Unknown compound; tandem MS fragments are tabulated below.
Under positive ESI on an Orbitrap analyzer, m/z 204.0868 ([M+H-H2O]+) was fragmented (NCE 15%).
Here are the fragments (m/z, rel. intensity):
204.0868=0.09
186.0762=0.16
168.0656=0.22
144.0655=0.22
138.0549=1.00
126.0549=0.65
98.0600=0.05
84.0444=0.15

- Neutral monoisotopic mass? 221.0899
- Deduce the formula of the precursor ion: C8H14NO5+
- Which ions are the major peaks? 144.0655 C6H10NO3+, 138.0549 C7H8NO2+, 126.0549 C6H8NO2+
- How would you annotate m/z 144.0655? C6H10NO3+
- Name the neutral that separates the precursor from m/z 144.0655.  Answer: C2H4O2
- Composition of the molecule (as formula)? C8H15NO6
- In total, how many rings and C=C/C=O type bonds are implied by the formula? 2
- Into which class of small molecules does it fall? Carbohydrates and carbohydrate conjugates
- Assign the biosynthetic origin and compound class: Carbohydrates; Aminosugars and aminoglycosides; Aminosugars
- What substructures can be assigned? amide; alcohol
- Structure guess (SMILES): C1(NC(C)=O)C(O)OC(CO)C(O)C1O
